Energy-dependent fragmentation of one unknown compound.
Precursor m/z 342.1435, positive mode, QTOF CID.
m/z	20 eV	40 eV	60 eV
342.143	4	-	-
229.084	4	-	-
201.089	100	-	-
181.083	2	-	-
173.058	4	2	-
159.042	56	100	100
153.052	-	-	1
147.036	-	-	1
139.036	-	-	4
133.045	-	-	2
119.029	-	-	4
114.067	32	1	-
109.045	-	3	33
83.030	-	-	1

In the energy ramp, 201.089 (C11H12F3+) starts as the base peak and 159.042 (C8H6F3+) ends as it.
- Identify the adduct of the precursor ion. [M+H]+
- Annotate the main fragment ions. 201.089 C11H12F3+; 159.042 C8H6F3+; 114.067 C4H8N3O+; 109.045 C7H6F+
- Which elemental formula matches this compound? C16H18F3N3O2
- Report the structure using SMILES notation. CCC(Cc1ccc(C(F)(F)F)cc1)C(=O)NC(C)c1ncon1
